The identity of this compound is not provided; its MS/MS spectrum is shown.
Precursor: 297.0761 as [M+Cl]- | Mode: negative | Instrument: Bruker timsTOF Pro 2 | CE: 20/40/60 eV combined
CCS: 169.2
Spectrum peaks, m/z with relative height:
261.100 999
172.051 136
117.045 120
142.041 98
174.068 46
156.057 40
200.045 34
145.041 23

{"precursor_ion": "C12H14ClN4O3-", "formula": "C12H14N4O3", "groups": "amide; alcohol; benzene ring; pyrazole", "smiles": "c1cc2[nH]ncc2cc1C(=O)NCC(=O)NCCO"}
